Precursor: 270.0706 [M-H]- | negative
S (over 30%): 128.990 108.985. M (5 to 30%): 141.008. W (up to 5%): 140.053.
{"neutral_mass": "271.0775", "candidate_formulas": "C13H15ClFNO2 (+1.3 ppm), C11H11F2N3O3 (+3.8 ppm), C10H13N3O6 (-9.4 ppm); 26 CHNOPSFCl formulas within 10 ppm", "formula": "C13H15ClFNO2", "smiles": "O=C(O)C1CCCCN1Cc1ccc(Cl)cc1F", "name": "1-[(4-chloro-2-fluorophenyl)methyl]piperidine-2-carboxylic acid", "instrument": "Bruker timsTOF Pro 2", "collision_energy": "60 eV"}
